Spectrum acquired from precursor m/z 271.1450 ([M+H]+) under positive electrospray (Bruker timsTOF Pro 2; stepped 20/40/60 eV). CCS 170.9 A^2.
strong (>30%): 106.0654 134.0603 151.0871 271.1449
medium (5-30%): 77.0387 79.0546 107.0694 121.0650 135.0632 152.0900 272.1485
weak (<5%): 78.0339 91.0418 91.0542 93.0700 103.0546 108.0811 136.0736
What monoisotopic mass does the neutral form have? 270.1368. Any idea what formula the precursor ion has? C16H19N2O2+. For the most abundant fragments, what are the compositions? 151.0871 C8H11N2O+; 134.0603 C8H8NO+; 121.0650 C8H9O+; 108.0811 C7H10N+; 106.0654 C7H8N+; 103.0546 C8H7+; 79.0546 C6H7+; 77.0387 C6H5+. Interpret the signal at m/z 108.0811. C7H10N+. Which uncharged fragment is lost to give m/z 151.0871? C8H8O. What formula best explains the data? C16H18N2O2. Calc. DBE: 9. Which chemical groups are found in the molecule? amide; pyridine; furan. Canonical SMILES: Cc1ccc(C(=O)NC2CCCc3occc32)c(C)n1. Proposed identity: 2,6-dimethyl-N-(4,5,6,7-tetrahydro-1-benzofuran-4-yl)pyridine-3-carboxamide.
